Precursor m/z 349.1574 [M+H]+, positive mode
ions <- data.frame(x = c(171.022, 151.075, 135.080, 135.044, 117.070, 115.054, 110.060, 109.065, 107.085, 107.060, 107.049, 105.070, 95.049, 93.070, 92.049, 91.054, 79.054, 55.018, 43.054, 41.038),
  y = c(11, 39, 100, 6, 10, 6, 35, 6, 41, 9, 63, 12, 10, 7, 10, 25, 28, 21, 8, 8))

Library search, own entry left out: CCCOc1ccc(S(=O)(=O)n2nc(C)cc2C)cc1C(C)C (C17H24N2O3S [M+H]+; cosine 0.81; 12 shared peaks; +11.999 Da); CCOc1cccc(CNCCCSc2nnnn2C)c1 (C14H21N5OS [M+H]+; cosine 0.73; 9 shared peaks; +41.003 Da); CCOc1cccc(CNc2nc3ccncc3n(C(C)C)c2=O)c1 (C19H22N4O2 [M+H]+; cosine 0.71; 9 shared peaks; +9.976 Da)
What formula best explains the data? C18H24N2O3S
Fragment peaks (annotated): 171.022 C6H7N2O2S+, 135.080 C9H11O+, 107.085 C8H11+, 105.070 C8H9+, 91.054 C7H7+
What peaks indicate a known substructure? 91.054 = benzyl/tropylium
Compute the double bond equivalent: 8
Give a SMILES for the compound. c1cc(S(=O)(=O)NCc2ccccn2)cc(C(C)C)c1OCCC
Instrument: Orbitrap ID-X
Collision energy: 60% (normalized)
